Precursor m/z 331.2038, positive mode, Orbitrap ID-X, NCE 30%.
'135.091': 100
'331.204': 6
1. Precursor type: [M+H]+
2. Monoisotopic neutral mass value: 330.1968
3. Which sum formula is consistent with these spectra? C17H23FN6
4. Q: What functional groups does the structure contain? tertiary amine; piperazine; pyrazole; pyrimidine; aryl fluoride
5. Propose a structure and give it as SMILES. Cc1ncnc(N2CCN(Cc3c4c(nn3C)CCC4)CC2)c1F
